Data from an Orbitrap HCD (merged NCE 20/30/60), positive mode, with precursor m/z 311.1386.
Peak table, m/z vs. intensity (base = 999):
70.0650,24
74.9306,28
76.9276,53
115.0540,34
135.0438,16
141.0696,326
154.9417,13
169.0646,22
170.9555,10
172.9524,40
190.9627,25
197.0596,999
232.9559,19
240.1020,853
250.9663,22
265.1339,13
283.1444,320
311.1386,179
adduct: [M+H]+
formula: C18H18N2O3
smiles: C(=O)(c1ccc(Oc2ccccc2)cc1)N1CCNC(=O)C1C
